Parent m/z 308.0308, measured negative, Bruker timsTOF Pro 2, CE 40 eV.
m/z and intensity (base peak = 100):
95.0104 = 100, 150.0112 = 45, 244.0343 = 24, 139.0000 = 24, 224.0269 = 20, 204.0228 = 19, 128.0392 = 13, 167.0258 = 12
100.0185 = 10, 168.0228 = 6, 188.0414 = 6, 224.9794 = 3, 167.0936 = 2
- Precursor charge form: [M-H]-
- Can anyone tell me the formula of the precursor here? C12H10ClF3NO3-
- Neutral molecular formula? C12H11ClF3NO3
- Molecule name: 3-[(2-chloro-3-methylphenyl)formamido]-4,4,4-trifluorobutanoic acid
- Annotated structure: Cc1cccc(C(=O)NC(CC(=O)O)C(F)(F)F)c1Cl
